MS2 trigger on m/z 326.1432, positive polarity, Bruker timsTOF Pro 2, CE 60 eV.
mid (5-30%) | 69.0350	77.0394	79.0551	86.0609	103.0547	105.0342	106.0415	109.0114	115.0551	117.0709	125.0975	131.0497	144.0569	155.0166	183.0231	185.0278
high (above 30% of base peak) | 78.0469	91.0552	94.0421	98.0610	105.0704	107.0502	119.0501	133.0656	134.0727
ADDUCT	[M+H]+
NEUTRAL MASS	325.1348
PRECURSOR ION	C16H24NO4S+
FRAGMENTS	133.0656 C9H9O+; 119.0501 C8H7O+; 98.0610 C5H8NO+; 94.0421 C6H6O+; 91.0552 C7H7+
FORMULA	C16H23NO4S
RDBE	6
GROUPS	amide; benzene ring
SMILES	O=S(C)(=O)c1ccc(OCCCC(=O)N2CCC2(C)C)cc1
